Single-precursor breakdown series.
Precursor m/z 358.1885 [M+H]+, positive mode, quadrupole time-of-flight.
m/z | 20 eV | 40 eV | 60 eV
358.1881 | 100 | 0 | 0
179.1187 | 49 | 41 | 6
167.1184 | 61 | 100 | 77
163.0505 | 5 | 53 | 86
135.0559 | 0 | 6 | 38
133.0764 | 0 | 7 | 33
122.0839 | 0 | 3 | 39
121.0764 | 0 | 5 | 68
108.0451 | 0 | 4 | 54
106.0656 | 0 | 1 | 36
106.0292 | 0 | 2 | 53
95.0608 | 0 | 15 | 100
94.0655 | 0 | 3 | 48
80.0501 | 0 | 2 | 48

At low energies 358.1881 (C18H24N5O3+) dominates the spectrum; 95.0608 (C5H7N2+) does so at high energies.
Provide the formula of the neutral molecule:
C18H23N5O3
Tentative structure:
CNC(=O)c1ccc(C(=O)NCC2CCCOC2c2ccnn2C)cn1
